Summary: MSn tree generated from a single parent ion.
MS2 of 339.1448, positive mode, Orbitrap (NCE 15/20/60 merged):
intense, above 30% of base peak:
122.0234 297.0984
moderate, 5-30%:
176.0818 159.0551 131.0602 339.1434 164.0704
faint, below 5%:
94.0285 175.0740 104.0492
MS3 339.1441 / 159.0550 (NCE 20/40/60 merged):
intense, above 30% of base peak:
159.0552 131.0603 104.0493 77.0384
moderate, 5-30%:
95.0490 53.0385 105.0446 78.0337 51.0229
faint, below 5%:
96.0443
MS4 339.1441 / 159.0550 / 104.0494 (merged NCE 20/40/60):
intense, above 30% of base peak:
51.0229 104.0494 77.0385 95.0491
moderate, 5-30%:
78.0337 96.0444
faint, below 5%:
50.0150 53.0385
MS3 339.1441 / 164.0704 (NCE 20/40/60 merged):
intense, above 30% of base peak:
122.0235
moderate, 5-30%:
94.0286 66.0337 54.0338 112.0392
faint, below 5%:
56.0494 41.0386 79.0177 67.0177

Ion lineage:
C18H19N4O3+, minus C9H12N2O2 gives C9H7N2O+, minus C2HNO gives C7H6N+
C18H19N4O3+, minus C9H9N3O gives C9H10NO2+
ADDUCT: [M+H]+
FORMULA: C18H18N4O3
SMILES: C(=O)(NCc1nccnc1-c1ccco1)c1ccc(OC(C)C)nc1
